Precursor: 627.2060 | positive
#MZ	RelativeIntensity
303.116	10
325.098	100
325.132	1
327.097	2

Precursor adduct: [2M+Na]+
Formula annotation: C16H18N2O2S
Instrument: Bruker timsTOF Pro 2
Which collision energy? 20/40/60 eV combined
Collision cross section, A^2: 259.0
